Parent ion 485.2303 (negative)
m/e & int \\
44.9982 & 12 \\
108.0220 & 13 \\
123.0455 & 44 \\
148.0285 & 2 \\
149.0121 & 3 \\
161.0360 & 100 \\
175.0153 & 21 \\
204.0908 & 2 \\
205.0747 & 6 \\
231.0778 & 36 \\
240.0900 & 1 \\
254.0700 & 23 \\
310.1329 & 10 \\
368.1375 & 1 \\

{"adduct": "[M+HCOO]-", "neutral_mass": "440.2311", "candidate_formulas": "C25H32N2O5 (+2.2 ppm), C13H32F4N8O2S (+3.6 ppm), C20H38F2N2O2S2 (-5.0 ppm); 53 CHNOPSFCl formulas within 5 ppm", "formula": "C25H32N2O5", "groups": "amide, lactam, methoxy, benzene ring", "smiles": "O(C)c1cccc(OCC(=O)Nc2ccc3c(c2)N(CCC(C)C)C(=O)C(C)(C)CO3)c1", "instrument": "Orbitrap ID-X", "collision_energy": "NCE 60"}
